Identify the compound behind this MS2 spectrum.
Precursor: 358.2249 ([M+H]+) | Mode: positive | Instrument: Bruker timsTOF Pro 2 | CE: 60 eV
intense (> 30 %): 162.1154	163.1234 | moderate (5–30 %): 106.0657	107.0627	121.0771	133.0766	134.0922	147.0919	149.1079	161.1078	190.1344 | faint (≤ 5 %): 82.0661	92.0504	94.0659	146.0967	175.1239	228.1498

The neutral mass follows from [M+H]+ as 358.2249 - 1.0073 = 357.2176 Da.
Mass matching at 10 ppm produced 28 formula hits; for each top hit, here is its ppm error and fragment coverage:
C16H28FN5O3 0.0 ppm, 99%
C17H32N3O3P -1.4 ppm, 99%
C19H27N5O2 +3.2 ppm, 96%
C14H28ClN9 +5.6 ppm, 92%
C16H31N5O2S -6.2 ppm, 96%
Result: C19H27N5O2 (+3.2 ppm, RDBE 9). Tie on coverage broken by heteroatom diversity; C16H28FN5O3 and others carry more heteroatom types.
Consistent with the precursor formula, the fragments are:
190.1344 C11H16N3+, loss of C8H12N2O2
163.1234 C10H15N2+, loss of C9H13N3O2
162.1154 C10H14N2+, loss of C9H14N3O2
161.1078 C10H13N2+, loss of C9H15N3O2
149.1079 C9H13N2+, loss of C10H15N3O2
133.0766 C8H9N2+, loss of C11H19N3O2
107.0627 C6H7N2+, loss of C13H21N3O2
Which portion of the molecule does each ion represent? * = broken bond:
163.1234 *Cc1ccc(N2CCCC2)nc1
162.1154 *Cc1ccc(N2CCCC2)nc1
161.1078 *Cc1ccc(N2CCCC2)nc1
149.1079 *c1ccc(N2CCCC2)nc1
In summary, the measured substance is CCn1cc(OC2CN(Cc3ccc(N4CCCC4)nc3)CC2O)cn1, of composition C19H27N5O2.
